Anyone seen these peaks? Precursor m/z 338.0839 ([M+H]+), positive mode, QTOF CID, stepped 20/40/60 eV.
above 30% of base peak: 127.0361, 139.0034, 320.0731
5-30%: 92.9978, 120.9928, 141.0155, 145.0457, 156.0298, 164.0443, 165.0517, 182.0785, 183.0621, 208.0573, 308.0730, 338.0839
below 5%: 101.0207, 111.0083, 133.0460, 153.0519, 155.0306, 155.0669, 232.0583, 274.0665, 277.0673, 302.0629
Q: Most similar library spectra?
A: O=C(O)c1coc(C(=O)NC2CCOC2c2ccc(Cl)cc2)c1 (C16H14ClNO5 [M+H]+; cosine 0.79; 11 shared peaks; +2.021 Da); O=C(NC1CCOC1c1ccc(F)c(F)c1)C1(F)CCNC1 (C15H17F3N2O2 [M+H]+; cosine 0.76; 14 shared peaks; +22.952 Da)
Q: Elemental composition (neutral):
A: C16H13F2NO5
Q: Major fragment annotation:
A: 320.0731 C16H12F2NO4+, 308.0730 C15H12F2NO4+, 208.0573 C11H8F2NO+, 183.0621 C10H9F2O+, 182.0785 C10H10F2N+, 165.0517 C10H7F2+, 145.0457 C7H7F2O+, 127.0361 C7H5F2+
Q: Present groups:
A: carboxylic acid; amide; benzene ring; furan; aryl fluoride
Q: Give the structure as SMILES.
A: O=C(O)c1coc(C(=O)NC2CCOC2c2ccc(F)c(F)c2)c1
